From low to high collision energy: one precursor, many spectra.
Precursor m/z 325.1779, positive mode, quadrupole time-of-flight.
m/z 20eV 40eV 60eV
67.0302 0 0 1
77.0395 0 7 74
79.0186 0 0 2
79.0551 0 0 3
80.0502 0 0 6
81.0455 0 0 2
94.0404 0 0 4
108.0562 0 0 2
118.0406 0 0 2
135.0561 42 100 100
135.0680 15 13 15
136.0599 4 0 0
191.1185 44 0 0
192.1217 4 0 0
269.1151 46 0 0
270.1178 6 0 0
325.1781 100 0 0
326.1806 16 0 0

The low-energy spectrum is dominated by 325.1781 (C17H21N6O+), the high-energy spectrum by 135.0561 (C7H7N2O+).
{"adduct": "[M+H]+", "fragments": "269.1151 C13H13N6O+, 191.1185 C11H15N2O+, 135.0680 C6H7N4+, 135.0561 C7H7N2O+", "formula": "C17H20N6O", "smiles": "C1(c2cc(C(=O)Nc3ccnc4ccnn34)nn2C(C)(C)C)CC1"}
